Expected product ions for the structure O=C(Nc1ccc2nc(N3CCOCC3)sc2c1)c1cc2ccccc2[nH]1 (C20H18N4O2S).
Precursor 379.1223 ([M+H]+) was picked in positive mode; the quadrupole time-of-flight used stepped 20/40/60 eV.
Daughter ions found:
1) {379.123, 100} C20H19N4O2S+
2) {236.086, 66} C11H14N3OS+
3) {262.065, 26} C12H12N3O2S+
4) {218.039, 18} C10H8N3OS+
5) {192.060, 17} C9H10N3S+
6) {191.027, 7} C9H7N2OS+
7) {150.026, 6} C7H6N2S+
8) {190.044, 6} C9H8N3S+
9) {165.044, 5}
10) {144.045, 5} C9H6NO+
11) {191.051, 5}
12) {238.083, 4}
